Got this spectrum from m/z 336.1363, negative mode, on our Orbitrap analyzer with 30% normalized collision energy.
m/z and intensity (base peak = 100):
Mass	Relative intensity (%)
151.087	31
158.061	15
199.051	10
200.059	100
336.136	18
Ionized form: [M-H]-
Proposed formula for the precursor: C19H18N3O3-
Fragment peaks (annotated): 200.059 C11H8N2O2-, 199.051 C11H7N2O2-, 158.061 C10H8NO-, 151.087 C8H11N2O-
Which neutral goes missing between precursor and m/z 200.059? C8H10NO
Molecular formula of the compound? C19H19N3O3
Annotated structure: CCC(=NNC(=O)c1c(-c2ccccc2)noc1C)c1ccc(C)o1
